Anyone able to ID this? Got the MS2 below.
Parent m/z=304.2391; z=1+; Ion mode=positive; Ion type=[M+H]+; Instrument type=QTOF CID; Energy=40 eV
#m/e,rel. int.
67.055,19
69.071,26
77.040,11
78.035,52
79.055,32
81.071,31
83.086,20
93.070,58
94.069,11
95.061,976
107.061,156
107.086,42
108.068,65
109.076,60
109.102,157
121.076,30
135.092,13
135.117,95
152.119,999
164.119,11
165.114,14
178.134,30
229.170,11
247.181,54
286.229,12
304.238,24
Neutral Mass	303.2311
Precursor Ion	C18H30N3O+
Formula	C18H29N3O
Smiles	CC(CC(=O)Nc1cc(CN(C)C)ccn1)C1CCCCC1
